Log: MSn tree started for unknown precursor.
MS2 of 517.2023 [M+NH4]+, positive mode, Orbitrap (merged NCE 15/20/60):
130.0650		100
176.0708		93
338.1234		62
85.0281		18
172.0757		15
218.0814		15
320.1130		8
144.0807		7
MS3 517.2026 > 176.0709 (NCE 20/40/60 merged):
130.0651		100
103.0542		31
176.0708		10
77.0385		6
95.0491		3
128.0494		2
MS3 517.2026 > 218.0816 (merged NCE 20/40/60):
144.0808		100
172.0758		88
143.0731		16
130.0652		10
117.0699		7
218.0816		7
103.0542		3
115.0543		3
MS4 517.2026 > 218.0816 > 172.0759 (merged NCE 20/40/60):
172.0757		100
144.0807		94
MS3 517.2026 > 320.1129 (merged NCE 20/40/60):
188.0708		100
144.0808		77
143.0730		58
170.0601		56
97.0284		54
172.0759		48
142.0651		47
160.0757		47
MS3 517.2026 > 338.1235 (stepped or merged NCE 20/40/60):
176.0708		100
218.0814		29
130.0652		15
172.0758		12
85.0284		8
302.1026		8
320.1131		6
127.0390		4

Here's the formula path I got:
C22H33N2O12+ -(C12H23NO10)-> C10H10NO2+
C22H33N2O12+ -(C10H21NO9)-> C12H12NO3+ -(CH2O2)-> C11H10NO+
C22H33N2O12+ -(C6H15NO6)-> C16H18NO6+
C22H33N2O12+ -(C6H13NO5)-> C16H20NO7+
formula: C22H29NO12
smiles: O=C(O)Cc1cn(C2OC(CO)C(O)C(O)C2OC2OC(CO)C(O)C(O)C2O)c2ccccc12
